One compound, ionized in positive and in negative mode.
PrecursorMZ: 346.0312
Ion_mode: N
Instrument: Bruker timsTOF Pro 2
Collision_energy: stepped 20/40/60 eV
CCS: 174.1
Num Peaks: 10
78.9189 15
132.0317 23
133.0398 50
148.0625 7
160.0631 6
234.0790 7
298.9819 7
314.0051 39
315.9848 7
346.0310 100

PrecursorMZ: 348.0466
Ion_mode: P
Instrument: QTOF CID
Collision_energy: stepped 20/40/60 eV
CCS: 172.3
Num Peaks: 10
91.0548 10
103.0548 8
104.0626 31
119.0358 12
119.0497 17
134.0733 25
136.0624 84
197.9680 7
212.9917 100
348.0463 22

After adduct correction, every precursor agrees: 347.0385 from 346.0312 as [M-H]-, 347.0393 from 348.0466 as [M+H]+.
1. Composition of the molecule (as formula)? C14H14BrN5O
2. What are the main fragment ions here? from the [M-H]- precursor, 314.0051 C13H9BrN5-; 234.0790 C13H8N5-; 148.0625 C6H6N5-; 132.0317 C5H2N5-; 78.9189 Br-
3. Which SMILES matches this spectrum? COc1cc(Br)ccc1C(C)Nc1ncnc2nc[nH]c12
